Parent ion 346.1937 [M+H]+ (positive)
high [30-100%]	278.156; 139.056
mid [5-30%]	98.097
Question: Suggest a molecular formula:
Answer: C19H24FN3O2
Question: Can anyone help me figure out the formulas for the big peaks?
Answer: 278.156 C16H21FNO2+, 139.056 C8H8FO+, 98.097 C6H12N+
Question: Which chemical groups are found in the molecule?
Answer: amide, methoxy, benzene ring, piperidine, pyrazole, aryl fluoride
Question: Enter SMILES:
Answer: COc1ccc(CCC(=O)N2CCCCC2Cn2cccn2)cc1F
Question: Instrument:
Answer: Bruker timsTOF Pro 2
Question: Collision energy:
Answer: 40 eV
Question: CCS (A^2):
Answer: 175.2
